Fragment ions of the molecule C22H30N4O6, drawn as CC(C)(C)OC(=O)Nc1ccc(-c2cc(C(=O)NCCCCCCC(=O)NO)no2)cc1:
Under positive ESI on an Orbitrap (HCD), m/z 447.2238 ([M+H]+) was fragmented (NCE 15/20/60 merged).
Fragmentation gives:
[55.0543, 100%];[69.0699, 25%];[83.0855, 78%];[93.0699, 14%];[110.0964, 17%];[128.1070, 20%];[129.0910, 34%];[131.0605, 13%];[156.0557, 38%];[164.0344, 23%];[172.0969, 15%];[187.1079, 27%];[230.0563, 16%];[249.0510, 24%];[358.1396, 49%];[391.1611, 51%]
